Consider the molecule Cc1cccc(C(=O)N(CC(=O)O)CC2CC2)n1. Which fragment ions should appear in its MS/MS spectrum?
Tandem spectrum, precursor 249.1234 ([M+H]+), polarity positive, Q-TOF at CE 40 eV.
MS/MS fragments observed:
strong (>30%): 92.050 [C6H6N+]
medium (5-30%): 120.045 [C7H6NO+] 149.072 [C8H9N2O+]
weak (<5%): 110.061 [C6H8NO+] 65.039 [C5H5+]
